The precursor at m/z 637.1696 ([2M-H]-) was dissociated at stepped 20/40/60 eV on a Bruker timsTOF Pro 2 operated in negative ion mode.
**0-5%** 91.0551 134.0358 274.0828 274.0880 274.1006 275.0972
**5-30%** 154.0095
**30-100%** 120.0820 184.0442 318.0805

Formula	C16H17NO4S
Precursor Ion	C32H33N2O8S2-
Smiles	CCN(c1ccccc1)S(=O)(=O)c1cc(C(=O)O)ccc1C
